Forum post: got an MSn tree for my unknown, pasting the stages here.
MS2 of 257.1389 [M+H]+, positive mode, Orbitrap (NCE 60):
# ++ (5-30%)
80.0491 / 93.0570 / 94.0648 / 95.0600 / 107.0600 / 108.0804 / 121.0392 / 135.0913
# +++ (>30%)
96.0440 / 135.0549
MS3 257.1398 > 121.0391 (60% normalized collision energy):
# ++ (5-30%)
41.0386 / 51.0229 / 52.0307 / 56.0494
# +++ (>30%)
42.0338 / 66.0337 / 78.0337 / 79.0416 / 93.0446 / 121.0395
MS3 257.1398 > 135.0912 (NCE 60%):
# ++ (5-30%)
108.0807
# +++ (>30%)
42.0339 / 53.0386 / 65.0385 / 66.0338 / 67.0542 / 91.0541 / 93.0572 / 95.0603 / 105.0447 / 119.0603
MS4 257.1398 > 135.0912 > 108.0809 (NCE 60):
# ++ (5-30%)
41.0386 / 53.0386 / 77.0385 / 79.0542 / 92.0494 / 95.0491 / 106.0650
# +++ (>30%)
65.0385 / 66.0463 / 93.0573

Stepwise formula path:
C14H17N4O+ -(C8H12N2)-> C6H5N2O+
C14H17N4O+ -(C6H6N2O)-> C8H11N2+ -(CHN)-> C7H10N+
formula: C14H16N4O
smiles: Cn1ncc(C2CCC2)c1C(=O)Nc1ccncc1
